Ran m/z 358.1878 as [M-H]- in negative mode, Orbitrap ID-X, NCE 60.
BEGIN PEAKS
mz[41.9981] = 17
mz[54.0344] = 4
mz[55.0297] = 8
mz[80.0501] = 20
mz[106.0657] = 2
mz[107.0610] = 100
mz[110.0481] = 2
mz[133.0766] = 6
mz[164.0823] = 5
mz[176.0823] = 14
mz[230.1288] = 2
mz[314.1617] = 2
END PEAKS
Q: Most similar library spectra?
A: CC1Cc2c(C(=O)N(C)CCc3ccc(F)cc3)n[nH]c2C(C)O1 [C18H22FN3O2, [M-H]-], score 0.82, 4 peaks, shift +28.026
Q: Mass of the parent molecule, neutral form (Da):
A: 359.1957
Q: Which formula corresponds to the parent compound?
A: C18H25N5O3
Q: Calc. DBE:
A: 9
Q: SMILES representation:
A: Cc1noc(C2(C)CCN(C(=O)c3n[nH]c4c3CC(C)OC4C)CC2)n1
